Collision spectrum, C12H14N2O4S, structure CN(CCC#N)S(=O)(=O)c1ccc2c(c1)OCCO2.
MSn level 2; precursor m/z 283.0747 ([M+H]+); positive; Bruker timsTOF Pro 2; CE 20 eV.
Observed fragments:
Peak m/z,norm. int.
135.044,44
151.040,13
163.051,11
199.007,100
